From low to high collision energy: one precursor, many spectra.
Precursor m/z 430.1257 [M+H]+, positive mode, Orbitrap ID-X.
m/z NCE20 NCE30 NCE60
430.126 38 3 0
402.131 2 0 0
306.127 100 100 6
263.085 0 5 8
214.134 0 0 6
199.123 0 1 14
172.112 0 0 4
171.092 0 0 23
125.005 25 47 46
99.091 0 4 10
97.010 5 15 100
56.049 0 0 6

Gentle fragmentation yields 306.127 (C15H20N3O2S+) as the main ion, while stronger fragmentation makes 97.010 (C5H5S+) the main ion.
Elemental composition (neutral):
C21H23N3O3S2
Structure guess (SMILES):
CC1=C(c2ccccc2)S(=O)(=O)N=C1N1CCCN(C(=O)Cc2cccs2)CC1
Compound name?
1-[4-(4-METHYL-1,1-DIOXIDO-5-PHENYL-3-ISOTHIAZOLYL)-1,4-DIAZEPAN-1-YL]-2-(2-THIENYL)ETHANONE
